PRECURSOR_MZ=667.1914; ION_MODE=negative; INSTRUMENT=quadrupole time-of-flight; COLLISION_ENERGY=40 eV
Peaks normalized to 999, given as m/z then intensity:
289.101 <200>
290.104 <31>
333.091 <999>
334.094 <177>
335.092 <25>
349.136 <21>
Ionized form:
[2M-H]-
Which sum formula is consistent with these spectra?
C16H18N2O4S
